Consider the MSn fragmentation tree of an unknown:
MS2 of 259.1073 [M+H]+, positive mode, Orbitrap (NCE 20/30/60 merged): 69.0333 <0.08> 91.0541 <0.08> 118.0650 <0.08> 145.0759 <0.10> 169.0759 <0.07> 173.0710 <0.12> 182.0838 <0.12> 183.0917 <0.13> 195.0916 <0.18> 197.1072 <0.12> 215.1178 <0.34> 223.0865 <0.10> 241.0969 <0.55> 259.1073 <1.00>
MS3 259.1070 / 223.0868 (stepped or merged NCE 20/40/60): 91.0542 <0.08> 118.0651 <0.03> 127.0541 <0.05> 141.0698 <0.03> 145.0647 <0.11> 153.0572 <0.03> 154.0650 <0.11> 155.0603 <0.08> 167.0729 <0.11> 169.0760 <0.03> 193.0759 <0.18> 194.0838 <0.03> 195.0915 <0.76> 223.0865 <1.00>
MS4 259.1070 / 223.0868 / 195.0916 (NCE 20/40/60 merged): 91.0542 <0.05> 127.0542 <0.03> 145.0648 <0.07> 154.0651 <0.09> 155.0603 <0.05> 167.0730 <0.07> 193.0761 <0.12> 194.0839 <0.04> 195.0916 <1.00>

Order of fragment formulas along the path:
C14H15N2O3+, minus H4O2 gives C14H11N2O+, minus CO gives C13H11N2+
FORMULA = C14H14N2O3
SMILES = O=C(O)C1CCOC1c1nccn1-c1ccccc1
